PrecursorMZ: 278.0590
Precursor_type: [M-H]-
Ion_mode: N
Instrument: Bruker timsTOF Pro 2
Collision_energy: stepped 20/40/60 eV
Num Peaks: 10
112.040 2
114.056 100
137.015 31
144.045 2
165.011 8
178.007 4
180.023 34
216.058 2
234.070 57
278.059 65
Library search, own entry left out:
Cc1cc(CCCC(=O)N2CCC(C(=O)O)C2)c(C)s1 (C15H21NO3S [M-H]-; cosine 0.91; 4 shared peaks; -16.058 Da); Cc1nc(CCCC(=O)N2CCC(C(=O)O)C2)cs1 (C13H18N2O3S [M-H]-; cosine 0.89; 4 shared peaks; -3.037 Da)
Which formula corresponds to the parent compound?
C14H14ClNO3
Losses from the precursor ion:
CO2 (carbon dioxide) to 234.070
Identify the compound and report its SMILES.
O=C(C1Cc2ccc(Cl)cc21)N1CCC(C(=O)O)C1
